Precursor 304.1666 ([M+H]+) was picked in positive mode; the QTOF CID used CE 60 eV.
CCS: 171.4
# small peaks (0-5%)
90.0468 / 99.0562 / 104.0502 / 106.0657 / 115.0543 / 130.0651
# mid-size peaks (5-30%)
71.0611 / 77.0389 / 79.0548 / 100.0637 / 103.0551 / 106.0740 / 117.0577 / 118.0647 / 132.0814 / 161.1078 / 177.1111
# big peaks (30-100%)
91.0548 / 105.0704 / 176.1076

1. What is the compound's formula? C16H21N3O3
2. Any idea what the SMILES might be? O=C1CN(C(C(=O)N2CCOCC2)c2ccccc2)CCN1
